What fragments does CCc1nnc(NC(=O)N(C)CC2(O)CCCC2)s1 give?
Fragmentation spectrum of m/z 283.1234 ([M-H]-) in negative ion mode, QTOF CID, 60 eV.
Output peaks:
69.012;30
72.987;194
83.050;93 [C5H7O-]
112.052;1000
113.004;52
126.090;28
128.029;37 [C4H6N3S-]
128.107;41 [C7H14NO-]
178.098;273
178.101;38
196.113;34
